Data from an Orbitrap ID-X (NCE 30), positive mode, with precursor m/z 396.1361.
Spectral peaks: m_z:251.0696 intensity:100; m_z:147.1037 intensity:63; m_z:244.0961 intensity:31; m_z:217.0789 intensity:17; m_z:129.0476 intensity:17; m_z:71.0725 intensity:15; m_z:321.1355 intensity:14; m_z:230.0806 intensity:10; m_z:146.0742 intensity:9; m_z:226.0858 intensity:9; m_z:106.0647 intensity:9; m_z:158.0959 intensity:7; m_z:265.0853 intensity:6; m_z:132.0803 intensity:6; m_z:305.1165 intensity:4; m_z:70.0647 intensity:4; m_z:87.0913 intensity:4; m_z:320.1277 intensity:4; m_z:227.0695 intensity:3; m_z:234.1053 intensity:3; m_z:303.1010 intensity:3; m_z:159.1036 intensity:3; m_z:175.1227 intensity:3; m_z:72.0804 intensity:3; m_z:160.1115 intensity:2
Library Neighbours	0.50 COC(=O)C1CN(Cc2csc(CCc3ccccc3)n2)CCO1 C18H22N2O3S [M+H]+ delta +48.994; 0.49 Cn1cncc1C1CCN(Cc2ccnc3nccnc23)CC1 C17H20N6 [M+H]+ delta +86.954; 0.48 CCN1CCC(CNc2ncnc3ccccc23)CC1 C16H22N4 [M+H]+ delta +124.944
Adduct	[M+H]+
Formula	C21H21N3O3S
Smiles	CCC(CC(c1ccccc1)c1c(O)c2ccccc2oc1=O)=NNC(N)=S
